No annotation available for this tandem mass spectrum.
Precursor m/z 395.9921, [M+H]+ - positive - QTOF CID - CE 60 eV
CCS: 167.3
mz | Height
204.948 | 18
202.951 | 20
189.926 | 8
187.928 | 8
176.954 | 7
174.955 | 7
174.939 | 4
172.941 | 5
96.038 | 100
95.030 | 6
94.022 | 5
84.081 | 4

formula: C13H15BrFNO5S
smiles: COc1ccc(Br)c(S(=O)(=O)N2C(C)CCC2C(=O)O)c1F
